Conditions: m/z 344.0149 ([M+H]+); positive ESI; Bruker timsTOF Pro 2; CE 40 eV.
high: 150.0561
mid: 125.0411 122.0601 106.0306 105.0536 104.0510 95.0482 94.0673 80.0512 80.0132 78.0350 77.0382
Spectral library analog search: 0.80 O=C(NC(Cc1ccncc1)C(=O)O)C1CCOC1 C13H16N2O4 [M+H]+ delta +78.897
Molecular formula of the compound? C14H11ClFNO4S
Can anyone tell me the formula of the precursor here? C14H12ClFNO4S+
Compound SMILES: O=S(=O)(Nc1ccc2c(c1)OCCO2)c1ccc(Cl)cc1F
Compound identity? 4-chloro-N-(2,3-dihydro-1,4-benzodioxin-6-yl)-2-fluorobenzene-1-sulfonamide
